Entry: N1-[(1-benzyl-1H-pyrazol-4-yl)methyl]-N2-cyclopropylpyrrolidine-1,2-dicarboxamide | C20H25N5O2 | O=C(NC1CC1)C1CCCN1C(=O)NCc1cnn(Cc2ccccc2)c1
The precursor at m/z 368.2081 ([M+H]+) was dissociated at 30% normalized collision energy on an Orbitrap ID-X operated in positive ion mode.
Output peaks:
m/z           norm. int.    Ion
-----------------------------------------
233.0480      3.8
181.0974      5.1           C9H13N2O2+
171.0918      100.0         C11H11N2+
159.0917      2.5           C10H11N2+
155.1179      14.9          C8H15N2O+
91.0543       28.3          C7H7+
70.0651       21.3          C4H8N+
